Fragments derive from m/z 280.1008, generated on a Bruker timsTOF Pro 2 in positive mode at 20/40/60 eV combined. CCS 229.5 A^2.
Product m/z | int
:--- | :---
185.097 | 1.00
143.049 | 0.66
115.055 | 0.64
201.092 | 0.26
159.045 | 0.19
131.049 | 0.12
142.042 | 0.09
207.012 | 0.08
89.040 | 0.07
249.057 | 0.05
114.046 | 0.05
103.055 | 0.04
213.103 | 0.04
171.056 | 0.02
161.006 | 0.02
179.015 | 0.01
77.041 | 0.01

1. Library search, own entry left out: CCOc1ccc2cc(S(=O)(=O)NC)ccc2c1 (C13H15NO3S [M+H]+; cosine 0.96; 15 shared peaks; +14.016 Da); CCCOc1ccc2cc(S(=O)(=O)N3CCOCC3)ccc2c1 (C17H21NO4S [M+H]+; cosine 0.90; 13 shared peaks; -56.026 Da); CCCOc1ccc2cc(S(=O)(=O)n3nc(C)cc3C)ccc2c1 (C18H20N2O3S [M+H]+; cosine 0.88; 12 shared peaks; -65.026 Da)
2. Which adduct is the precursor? [M+H]+
3. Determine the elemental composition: C14H17NO3S
4. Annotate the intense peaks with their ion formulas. 207.012 C10H7O3S+, 185.097 C13H13O+, 143.049 C10H7O+, 142.042 C10H6O+, 115.055 C9H7+
5. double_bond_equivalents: 7
6. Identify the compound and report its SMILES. c12ccc(OCCC)cc1ccc(S(=O)(=O)NC)c2
